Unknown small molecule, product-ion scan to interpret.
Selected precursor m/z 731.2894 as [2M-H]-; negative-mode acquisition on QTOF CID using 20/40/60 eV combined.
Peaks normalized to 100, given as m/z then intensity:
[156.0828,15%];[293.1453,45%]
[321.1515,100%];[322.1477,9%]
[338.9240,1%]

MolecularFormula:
C20H19FN4O2
Structure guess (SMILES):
Cc1c(C(=O)O)nnn1-c1cccc2c1CCN(Cc1ccccc1F)C2
